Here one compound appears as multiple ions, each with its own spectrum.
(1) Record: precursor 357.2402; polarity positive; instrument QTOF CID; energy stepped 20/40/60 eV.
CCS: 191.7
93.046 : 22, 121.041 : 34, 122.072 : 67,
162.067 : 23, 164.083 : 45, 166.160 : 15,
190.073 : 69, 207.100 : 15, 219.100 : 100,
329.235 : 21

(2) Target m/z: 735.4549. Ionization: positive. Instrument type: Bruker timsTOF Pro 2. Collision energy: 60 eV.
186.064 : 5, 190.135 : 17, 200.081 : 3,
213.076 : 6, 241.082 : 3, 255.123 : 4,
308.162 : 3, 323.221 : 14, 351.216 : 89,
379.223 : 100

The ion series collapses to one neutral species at 356.2329 from 357.2402 as [M+H]+, 356.2328 from 735.4549 as [2M+Na]+.
Formula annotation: C19H28N6O. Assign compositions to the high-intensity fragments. from the [M+H]+ precursor, 219.100 C9H11N6O+, 207.100 C8H11N6O+, 190.073 C8H8N5O+, 164.083 C8H10N3O+, 162.067 C8H8N3O+. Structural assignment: Cc1c(C(=O)N2CC3(CCCCC3)C2C(C)C)nnn1-c1ccn(C)n1.
